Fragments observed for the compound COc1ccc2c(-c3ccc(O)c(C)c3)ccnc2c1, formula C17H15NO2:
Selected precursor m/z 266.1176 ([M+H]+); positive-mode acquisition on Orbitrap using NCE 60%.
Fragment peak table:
big peaks, above 30% of base peak | 223.0993
mid-size peaks, 5-30% | 266.1177 222.0917
small peaks, below 5% | 251.0942
